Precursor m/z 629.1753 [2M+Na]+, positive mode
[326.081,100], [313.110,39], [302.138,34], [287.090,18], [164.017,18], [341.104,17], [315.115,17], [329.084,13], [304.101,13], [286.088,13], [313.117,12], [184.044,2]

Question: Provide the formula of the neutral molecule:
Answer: C16H17NO3S
Question: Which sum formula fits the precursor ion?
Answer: C32H34N2NaO6S2+
Question: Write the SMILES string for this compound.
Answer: c1cccc(C(NC(=O)c2cscc2C)C(C)C(=O)O)c1
Question: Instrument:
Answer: Bruker timsTOF Pro 2
Question: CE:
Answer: 40 eV
Question: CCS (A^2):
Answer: 245.7
